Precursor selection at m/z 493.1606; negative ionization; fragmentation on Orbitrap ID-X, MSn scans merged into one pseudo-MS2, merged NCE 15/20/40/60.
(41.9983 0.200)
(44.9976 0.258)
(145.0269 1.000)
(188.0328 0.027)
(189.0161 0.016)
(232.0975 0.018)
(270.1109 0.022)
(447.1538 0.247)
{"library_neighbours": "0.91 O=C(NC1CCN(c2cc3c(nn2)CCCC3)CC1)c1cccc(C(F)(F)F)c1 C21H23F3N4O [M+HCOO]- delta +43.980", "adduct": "[M+HCOO]-", "formula": "C23H23F3N2O4", "neutral_losses": "CH2O2 (formic acid from the adduct) to 447.1538", "smiles": "CC1(C(=O)NCc2ccc3c(c2)OCO3)CCN(C(=O)c2ccccc2C(F)(F)F)CC1", "name": "N-[(2H-1,3-BENZODIOXOL-5-YL)METHYL]-4-METHYL-1-[2-(TRIFLUOROMETHYL)BENZOYL]PIPERIDINE-4-CARBOXAMIDE"}
